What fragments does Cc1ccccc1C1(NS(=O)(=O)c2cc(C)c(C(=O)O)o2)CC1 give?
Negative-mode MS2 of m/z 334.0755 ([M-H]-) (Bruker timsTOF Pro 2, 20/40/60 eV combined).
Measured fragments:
63.9630; 0.067 O2S- | 79.9572; 0.081 O3S- | 94.0300; 0.060 | 95.0382; 0.618 | 96.0463; 0.252 | 112.0407; 0.023 | 131.0860; 0.023 C10H11- | 158.9998; 0.215 C5H5NO3S- | 170.0977; 0.044 | 172.0774; 0.030 | 198.0926; 0.135 | 198.1290; 0.041 | 211.1013; 0.029 | 224.1074; 0.025 | 226.1239; 1.000 | 242.1179; 0.070 | 290.0866; 0.286 C15H16NO3S-
